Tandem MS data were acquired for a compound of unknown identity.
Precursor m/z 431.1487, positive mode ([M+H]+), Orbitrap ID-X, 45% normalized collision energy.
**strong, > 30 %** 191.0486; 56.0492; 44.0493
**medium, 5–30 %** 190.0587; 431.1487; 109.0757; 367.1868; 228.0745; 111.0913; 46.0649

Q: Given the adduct [M+H]+, what is the neutral mass? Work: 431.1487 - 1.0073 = 430.1414 Da.
110 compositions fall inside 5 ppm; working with C17H21F3N6O2S (+3.6 ppm; RDBE 9).
So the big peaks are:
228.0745 C10H9F3N3+, loss of C7H13N3O2S
190.0587 C7H7F3N3+, loss of C10H15N3O2S
109.0757 C6H9N2+, loss of C11H13F3N4O2S
44.0493 C2H6N+, loss of C15H16F3N5O2S
Annotation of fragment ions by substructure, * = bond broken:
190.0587 *CN(C*)c1nccc(C(F)(F)F)n1
109.0757 *c1cn(CC)c(C)n1
It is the C17H21F3N6O2S compound drawn as CCn1cc(S(=O)(=O)N2CC3CN(c4nccc(C(F)(F)F)n4)CC3C2)nc1C.
